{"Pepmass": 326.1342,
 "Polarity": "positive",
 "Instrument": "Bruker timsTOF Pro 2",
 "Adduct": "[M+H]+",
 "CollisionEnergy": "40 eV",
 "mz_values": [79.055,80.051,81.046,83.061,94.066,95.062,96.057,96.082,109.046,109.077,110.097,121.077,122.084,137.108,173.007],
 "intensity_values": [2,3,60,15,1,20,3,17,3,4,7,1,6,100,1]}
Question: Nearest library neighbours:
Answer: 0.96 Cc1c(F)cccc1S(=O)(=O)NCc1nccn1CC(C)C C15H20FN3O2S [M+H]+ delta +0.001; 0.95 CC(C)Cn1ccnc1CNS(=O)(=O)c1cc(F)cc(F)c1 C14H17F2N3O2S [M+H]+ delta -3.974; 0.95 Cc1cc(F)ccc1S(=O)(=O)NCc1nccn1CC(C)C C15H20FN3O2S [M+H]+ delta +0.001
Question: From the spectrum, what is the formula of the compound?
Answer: C15H20FN3O2S
Question: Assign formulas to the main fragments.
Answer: 137.108 C8H13N2+; 122.084 C7H10N2+; 83.061 C4H7N2+
Question: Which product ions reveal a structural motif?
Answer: 109.046 = fluorobenzyl
Question: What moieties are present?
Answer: sulfonamide, benzene ring, imidazole, aryl fluoride
Question: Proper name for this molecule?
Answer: 3-fluoro-4-methyl-N-{[1-(2-methylpropyl)-1H-imidazol-2-yl]methyl}benzene-1-sulfonamide
Question: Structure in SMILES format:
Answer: c1(S(=O)(=O)NCc2nccn2CC(C)C)ccc(C)c(F)c1
